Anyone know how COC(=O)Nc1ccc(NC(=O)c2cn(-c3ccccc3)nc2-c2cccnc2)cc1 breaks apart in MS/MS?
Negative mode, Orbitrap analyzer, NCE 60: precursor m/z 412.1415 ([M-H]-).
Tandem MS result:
Strong [>30%]: 116.0500 159.0193 [C8H3N2O2-] | Medium [5-30%]: 41.9981 [CNO-] 103.0296 [C6H3N2-] 106.0531 [C6H6N2-] 141.0453 [C9H5N2-] 143.0608 [C9H7N2-] 220.0873 [C14H10N3-] | Weak [<5%]: 44.9977 [CHO2-] 116.0137 [C7H2NO-] 133.0402 [C7H5N2O-] 157.0404 [C9H5N2O-] 165.0663 [C8H9N2O2-]
